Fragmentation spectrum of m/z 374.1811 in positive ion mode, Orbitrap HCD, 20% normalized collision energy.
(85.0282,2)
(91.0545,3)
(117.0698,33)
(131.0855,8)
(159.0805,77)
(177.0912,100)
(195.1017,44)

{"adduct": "[M+NH4]+", "neutral_mass": "356.1471", "formula": "C17H24O8", "fragments": "195.1017 C11H15O3+; 177.0912 C11H13O2+; 159.0805 C11H11O+; 131.0855 C10H11+; 117.0698 C9H9+", "class": "Fatty acyl glycosides", "smiles": "O=C(O)CC(CCc1ccccc1)OC1OC(CO)C(O)C(O)C1O", "main_family": "Lamiaceae"}
